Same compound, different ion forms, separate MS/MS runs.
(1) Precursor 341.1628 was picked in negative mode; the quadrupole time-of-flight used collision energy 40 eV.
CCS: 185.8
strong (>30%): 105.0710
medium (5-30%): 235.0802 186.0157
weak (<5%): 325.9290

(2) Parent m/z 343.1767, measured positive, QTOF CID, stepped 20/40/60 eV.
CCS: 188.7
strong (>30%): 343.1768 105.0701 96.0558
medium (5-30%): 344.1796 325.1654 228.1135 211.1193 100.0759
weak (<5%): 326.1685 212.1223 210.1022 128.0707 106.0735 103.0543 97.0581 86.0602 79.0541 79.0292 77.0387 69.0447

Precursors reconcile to 342.1701 from 341.1628 as [M-H]-, 342.1694 from 343.1767 as [M+H]+.
{"formula": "C18H22N4O3", "fragments": "from the [M+H]+ precursor, 325.1654 C18H21N4O2+, 211.1193 C9H15N4O2+, 105.0701 C8H9+, 100.0759 C5H10NO+, 96.0558 C4H6N3+", "smiles": "Cc1ccccc1CC(=O)Nc1ccn(CC(=O)N2CCOCC2)n1"}
